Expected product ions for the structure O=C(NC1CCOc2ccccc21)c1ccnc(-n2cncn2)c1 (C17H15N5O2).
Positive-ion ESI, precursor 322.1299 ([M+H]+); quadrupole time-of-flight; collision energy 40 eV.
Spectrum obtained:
190.0727:9 163.0622:100 146.0355:3 133.0653:4 121.0402:17 105.0702:2
Ion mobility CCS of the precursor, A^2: 188.5
